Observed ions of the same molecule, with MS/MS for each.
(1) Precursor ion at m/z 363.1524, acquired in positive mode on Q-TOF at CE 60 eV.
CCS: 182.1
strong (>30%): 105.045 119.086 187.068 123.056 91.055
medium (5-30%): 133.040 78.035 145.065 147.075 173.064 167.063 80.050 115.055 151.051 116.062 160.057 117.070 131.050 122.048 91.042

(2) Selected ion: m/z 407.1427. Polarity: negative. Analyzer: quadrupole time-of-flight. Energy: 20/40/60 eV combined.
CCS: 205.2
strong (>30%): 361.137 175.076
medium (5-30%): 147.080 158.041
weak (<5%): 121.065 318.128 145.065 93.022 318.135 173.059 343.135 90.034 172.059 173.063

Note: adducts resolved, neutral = 362.1451 from 363.1524 as [M+H]+; 362.1445 from 407.1427 as [M+HCOO]-.
{"formula": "C19H20F2N2O3", "fragments": "from the [M+H]+ precursor, 187.068 C8H9F2N2O+, 123.056 C6H7N2O+, 119.086 C9H11+, 105.045 C6H5N2+, 91.055 C7H7+", "smiles": "Cc1cc2c(cc1C)OC(C(=O)NCc1ccnc(OCC(F)F)c1)C2"}
